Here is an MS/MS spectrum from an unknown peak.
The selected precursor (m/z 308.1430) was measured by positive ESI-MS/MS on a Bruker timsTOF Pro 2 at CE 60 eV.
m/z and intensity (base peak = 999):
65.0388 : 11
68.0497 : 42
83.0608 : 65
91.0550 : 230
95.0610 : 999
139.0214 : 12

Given [M+H]+, one obtains M = 308.1430 - 1.0073 = 307.1357 Da.
A 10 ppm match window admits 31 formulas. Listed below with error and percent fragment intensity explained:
C13H15F2N7 +0.1 ppm, 100%
C15H21N3O2S +0.9 ppm, 100%
C8H21N9S2 -1.3 ppm, 100%
C10H16F3N7O -3.6 ppm, 100%
C11H17N9S +9.6 ppm, 100%
C15H21N3O2S and C13H15F2N7 tie on the fragments. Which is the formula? C15H21N3O2S (+0.9 ppm, RDBE 7).
Can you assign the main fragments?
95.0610 C5H7N2+, loss of C10H15NO2S
91.0550 C7H7+, loss of C8H15N3O2S
83.0608 C4H7N2+, loss of C11H15NO2S
68.0497 C4H6N+, loss of C11H16N2O2S
Fragmentation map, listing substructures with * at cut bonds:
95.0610 *Cc1ccnn1C
91.0550 *c1ccc(C)cc1
83.0608 *c1ccnn1C
68.0497 *CNC(C)C*
Compound: Cc1ccc(S(=O)(=O)CC(C)NCc2ccnn2C)cc1; Formula: C15H21N3O2S
